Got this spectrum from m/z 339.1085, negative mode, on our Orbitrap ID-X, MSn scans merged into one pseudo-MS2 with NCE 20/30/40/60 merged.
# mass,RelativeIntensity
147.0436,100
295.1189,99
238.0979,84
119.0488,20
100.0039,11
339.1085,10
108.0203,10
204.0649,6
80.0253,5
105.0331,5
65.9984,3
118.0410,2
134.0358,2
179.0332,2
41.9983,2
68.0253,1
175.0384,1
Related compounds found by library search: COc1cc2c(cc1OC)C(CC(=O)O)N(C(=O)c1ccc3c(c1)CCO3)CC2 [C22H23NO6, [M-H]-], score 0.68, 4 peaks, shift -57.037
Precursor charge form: [M-H]-
Monoisotopic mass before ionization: 340.1172
Formula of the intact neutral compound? C17H16N4O4
Calculated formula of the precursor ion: C17H15N4O4-
Any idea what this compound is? Enarodustat
Proposed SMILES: O=C(O)CNC(=O)c1c(=O)cc(CCc2ccccc2)n2[nH]cnc12
